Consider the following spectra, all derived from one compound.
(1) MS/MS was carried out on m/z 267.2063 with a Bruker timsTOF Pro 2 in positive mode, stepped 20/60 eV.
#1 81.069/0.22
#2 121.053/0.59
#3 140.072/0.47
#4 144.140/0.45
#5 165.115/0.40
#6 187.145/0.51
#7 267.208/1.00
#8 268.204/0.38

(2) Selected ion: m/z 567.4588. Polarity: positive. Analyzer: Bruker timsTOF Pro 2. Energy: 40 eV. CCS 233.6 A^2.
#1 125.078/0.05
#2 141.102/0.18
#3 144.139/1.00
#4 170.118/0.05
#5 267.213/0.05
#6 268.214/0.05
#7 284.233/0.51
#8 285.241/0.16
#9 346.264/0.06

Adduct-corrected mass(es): 283.2256 from 267.2063 as [M+H-NH3]+; 283.2258 from 567.4588 as [2M+H]+.
Q: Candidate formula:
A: C15H29N3O2
Q: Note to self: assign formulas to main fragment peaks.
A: from the [M+H-NH3]+ precursor, 187.145 C9H19N2O2+, 165.115 C10H15NO+, 144.140 C8H18NO+, 140.072 C7H10NO2+, 121.053 C7H7NO+
Q: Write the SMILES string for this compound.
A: NCC1CCC(NC(=O)N2CCCC(CCO)CC2)C1
